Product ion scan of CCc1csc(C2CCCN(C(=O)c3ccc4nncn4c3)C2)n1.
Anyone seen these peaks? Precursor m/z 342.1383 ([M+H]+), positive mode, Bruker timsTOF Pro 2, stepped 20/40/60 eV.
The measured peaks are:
strong (>30%): 146.0355 342.1389
medium (5-30%): 96.0560 118.0405 119.0244 120.0559 140.0534 148.0512 180.0848
weak (<5%): 91.0295 93.0449 195.0954
Ion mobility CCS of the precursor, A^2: 180.9
